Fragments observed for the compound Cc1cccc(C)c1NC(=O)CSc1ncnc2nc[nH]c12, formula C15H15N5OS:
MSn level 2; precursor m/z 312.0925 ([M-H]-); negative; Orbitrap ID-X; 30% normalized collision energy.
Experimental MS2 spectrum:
strong (>30%): 191.002 238.109
medium (5-30%): 151.008 165.023 312.091
weak (<5%): 117.020 135.031 150.000 163.008
